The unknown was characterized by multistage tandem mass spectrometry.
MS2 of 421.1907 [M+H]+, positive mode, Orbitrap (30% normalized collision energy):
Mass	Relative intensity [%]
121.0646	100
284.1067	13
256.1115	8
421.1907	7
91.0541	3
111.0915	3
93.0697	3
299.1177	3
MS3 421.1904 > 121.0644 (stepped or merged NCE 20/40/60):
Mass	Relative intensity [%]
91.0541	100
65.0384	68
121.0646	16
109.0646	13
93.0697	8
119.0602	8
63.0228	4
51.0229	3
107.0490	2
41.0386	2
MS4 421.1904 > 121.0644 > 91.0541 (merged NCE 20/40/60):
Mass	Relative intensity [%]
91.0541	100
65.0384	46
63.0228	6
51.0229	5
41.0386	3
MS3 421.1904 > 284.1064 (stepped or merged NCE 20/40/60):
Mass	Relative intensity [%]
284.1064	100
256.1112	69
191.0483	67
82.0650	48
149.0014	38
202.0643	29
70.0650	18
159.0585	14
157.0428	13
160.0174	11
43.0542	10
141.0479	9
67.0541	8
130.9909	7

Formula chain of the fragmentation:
C20H29N4O4S+ -(C12H20N4O3S)-> C8H9O+ -(CH2O)-> C7H7+
C20H29N4O4S+ -(C8H11NO)-> C12H18N3O3S+
Q: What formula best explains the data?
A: C20H28N4O4S
Q: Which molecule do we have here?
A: N-[(2-METHOXYPHENYL)METHYL]-1-{[1-(PROPAN-2-YL)-1H-IMIDAZOL-4-YL]SULFONYL}PIPERIDINE-4-CARBOXAMIDE
Q: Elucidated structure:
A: COc1ccccc1CNC(=O)C1CCN(S(=O)(=O)c2cn(C(C)C)cn2)CC1
